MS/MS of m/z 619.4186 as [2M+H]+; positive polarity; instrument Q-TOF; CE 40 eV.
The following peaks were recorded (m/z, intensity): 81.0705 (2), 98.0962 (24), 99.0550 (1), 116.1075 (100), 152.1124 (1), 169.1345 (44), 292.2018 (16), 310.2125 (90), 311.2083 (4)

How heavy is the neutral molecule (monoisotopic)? 309.2052. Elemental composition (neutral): C16H27N3O3. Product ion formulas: 310.2125 C16H28N3O3+, 169.1345 C9H17N2O+, 116.1075 C6H14NO+. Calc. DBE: 5. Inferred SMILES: CCC(CC)c1cc(CNC(=O)NC2CCCCC2O)on1.
